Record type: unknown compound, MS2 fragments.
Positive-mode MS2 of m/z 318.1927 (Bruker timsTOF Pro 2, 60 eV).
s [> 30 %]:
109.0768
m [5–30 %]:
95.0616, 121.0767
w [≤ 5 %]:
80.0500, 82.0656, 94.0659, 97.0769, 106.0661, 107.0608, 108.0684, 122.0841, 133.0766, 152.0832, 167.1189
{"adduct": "[M+H]+", "formula": "C16H23N5O2", "smiles": "Cc1cc(CNC(=O)C2CCCOC2c2ccnn2C)n(C)n1"}
